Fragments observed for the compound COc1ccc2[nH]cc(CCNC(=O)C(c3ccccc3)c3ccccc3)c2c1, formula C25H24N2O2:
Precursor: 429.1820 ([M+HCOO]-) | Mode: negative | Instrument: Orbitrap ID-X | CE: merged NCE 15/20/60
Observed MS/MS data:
intense (over 30%)	167.085 [C13H11-], 383.175 [C25H23N2O2-]
moderate (5 to 30%)	44.998, 215.081 [C12H11N2O2-], 165.069 [C13H9-], 144.044 [C9H6NO-], 41.998 [CNO-]
faint (up to 5%)	174.078, 189.102 [C11H13N2O-], 145.052
